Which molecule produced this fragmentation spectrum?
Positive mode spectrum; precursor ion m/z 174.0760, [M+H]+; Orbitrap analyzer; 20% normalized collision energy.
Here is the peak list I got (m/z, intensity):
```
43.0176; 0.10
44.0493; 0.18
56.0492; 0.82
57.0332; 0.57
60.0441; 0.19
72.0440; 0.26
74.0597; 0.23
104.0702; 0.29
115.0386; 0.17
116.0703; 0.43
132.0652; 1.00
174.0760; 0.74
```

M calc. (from [M+H]+): 174.0760 - 1.0073 = 173.0687 Da
C7H11NO4 (-0.5 ppm, RDBE 3) is the single formula within the 5 ppm limit.
Which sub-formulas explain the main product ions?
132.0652 C5H10NO3+, loss of ketene (C2H2O)
116.0703 C5H10NO2+, loss of C2H2O2
104.0702 C4H10NO2+, loss of C3H2O2
74.0597 C3H8NO+, loss of C4H4O3
72.0440 C3H6NO+, loss of C4H6O3
60.0441 C2H6NO+, loss of C5H6O3
57.0332 C3H5O+, loss of C4H7NO3
56.0492 C3H6N+, loss of C4H6O4
44.0493 C2H6N+, loss of C5H6O4
Bond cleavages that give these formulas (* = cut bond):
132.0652 *N1CC(OCC(=O)O)C1
116.0703 *OC1CN(C(C)=O)C1
60.0441 *N(*)C(C)=O
56.0492 *C1CN(*)C1
ID: CC(=O)N1CC(OCC(=O)O)C1  FORMULA: C7H11NO4
